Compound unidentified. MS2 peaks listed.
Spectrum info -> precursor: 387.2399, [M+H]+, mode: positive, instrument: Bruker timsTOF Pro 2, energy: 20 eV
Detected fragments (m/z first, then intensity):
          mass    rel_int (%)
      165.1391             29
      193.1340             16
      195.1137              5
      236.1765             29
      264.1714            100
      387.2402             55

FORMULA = C21H30N4O3
SMILES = COc1ccc(NC(=O)CN(C)C(=O)Cc2c(C)nn(CC(C)C)c2C)cc1
NAME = 2-{2-[3,5-dimethyl-1-(2-methylpropyl)-1H-pyrazol-4-yl]-N-methylacetamido}-N-(4-methoxyphenyl)acetamide
